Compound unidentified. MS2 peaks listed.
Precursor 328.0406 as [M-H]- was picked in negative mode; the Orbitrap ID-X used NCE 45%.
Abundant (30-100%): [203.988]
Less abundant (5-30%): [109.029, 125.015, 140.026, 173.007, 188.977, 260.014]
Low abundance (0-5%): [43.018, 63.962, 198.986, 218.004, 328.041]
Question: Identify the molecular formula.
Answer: C14H16ClNO4S
Question: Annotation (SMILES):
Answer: Cc1c(Cl)cccc1S(=O)(=O)NCCC(O)c1ccco1
